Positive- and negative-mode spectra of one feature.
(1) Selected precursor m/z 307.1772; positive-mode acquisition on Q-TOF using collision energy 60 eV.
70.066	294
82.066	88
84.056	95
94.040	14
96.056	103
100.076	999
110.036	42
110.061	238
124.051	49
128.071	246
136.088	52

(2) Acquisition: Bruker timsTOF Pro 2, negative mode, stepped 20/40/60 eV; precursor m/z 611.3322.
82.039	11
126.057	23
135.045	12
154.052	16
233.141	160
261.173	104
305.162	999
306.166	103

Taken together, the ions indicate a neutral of 306.1699 from 307.1772 as [M+H]+; 306.1697 from 611.3322 as [2M-H]-.
Q: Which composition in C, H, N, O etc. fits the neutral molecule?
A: C15H22N4O3
Q: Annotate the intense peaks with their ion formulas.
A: from the [M+H]+ precursor, 128.071 C6H10NO2+; 110.061 C6H8NO+; 100.076 C5H10NO+; 96.056 C4H6N3+; 70.066 C4H8N+
Q: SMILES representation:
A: O=C(CN1CCCC1C(=O)O)Nc1ccnn1C1CCCC1
